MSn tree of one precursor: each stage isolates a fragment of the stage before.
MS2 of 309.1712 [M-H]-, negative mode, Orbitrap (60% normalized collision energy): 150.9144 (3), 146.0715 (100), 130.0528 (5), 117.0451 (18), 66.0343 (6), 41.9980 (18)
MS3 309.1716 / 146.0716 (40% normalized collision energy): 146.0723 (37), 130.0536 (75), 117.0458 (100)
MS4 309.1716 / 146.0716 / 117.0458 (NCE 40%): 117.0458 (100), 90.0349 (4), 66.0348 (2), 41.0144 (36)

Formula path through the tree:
C18H21N4O-, minus C10H13NO gives C8H8N3-, minus CH3N gives C7H5N2-
FORMULA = C18H22N4O
NAME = N-(1H-benzimidazol-2-ylmethyl)-4-methyl-2-(1H-pyrrol-1-yl)pentanamide
SMILES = C(C)(C)CC(C(=O)NCc1nc2ccccc2[nH]1)n1cccc1
